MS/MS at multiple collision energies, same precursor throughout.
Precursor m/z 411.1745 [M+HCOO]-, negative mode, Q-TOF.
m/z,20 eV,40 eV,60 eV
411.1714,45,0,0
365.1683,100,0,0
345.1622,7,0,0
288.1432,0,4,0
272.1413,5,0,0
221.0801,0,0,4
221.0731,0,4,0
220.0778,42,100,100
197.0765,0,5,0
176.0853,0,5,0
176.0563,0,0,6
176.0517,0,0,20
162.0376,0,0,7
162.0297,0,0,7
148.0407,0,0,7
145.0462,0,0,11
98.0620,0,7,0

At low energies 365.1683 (C19H23F2N2O3-) dominates the spectrum; 220.0778 (C12H11FNO2-) does so at high energies.
Question: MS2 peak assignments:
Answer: 365.1683 C19H23F2N2O3-, 220.0778 C12H11FNO2-, 176.0517 C10H7FNO-, 145.0462 C10H6F-
Question: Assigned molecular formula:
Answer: C19H24F2N2O3
Question: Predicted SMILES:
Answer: CNC(=O)C1CCN(C(=O)C2(c3ccc(F)cc3F)CCOCC2)CC1
